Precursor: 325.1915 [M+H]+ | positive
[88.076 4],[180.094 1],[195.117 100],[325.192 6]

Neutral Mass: 324.1838
Candidate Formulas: C13H24N8S (-0.7 ppm), C11H26FN6O2P (+1.0 ppm), C20H24N2O2 (+1.4 ppm), C13H29FN4S2 (+7.6 ppm), C16H30ClFO3 (-7.8 ppm); 27 CHNOPSFCl formulas within 10 ppm
Formula: C20H24N2O2
Fragments: 195.117 C15H15+; 88.076 C4H10NO+
Groups: alcohol; urea; benzene ring
Smiles: Cc1cccc(C(NC(=O)N2CCC2CO)c2cccc(C)c2)c1
Instrument: Bruker timsTOF Pro 2
Collision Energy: 20 eV
Ccs: 186.1
